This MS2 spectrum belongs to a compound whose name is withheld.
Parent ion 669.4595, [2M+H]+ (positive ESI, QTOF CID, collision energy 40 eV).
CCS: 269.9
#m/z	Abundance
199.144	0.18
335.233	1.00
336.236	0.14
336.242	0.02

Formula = C19H30N2O3
Smiles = CC1CCC(=CC(=O)N2CCC(C3OCCC3C(N)=O)CC2)CC1
